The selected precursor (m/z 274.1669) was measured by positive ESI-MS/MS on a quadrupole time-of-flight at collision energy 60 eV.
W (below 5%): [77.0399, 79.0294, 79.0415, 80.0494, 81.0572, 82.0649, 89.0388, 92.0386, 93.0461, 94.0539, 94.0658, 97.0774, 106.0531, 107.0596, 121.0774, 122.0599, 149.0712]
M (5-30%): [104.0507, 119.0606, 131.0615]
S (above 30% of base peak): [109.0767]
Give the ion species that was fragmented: [M+H]+. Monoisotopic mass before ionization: 273.1590. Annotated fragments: 149.0712 C8H9N2O+; 131.0615 C8H7N2+; 121.0774 C7H9N2+; 119.0606 C7H7N2+; 109.0767 C6H9N2+; 107.0596 C6H7N2+; 104.0507 C7H6N+; 79.0294 C4H3N2+. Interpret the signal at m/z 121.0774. C7H9N2+. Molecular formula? C14H19N5O. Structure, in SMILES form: Cc1c(CNC(=O)c2cncnc2C(C)C)cnn1C.
